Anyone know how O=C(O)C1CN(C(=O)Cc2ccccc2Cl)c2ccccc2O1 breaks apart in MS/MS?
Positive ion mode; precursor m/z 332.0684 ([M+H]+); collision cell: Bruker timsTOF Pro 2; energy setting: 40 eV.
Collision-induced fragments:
89.0386 3 C7H5+
106.0650 6 C7H8N+
125.0157 100 C7H6Cl+
134.0604 27 C8H8NO+
180.0662 2 C9H10NO3+
CCS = 167.4
